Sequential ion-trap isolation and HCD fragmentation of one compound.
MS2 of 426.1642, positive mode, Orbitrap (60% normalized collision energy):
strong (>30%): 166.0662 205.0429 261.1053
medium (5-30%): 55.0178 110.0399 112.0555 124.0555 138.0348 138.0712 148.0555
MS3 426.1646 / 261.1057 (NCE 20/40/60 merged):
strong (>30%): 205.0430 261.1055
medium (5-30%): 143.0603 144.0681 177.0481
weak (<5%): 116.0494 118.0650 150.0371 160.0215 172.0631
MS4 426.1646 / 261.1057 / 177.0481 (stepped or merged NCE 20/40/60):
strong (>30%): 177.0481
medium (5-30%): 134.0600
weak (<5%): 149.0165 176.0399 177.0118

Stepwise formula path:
C23H25FN3O2S+, minus C9H8FNO gives C14H17N2OS+, minus C5H8O gives C9H9N2S+
By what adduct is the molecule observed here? [M+H]+
Chemical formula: C23H24FN3O2S
Structure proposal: CCc1c(C#N)c(SCCC(=O)Nc2ccc(F)cc2)nc2c1C(=O)CC(C)(C)C2
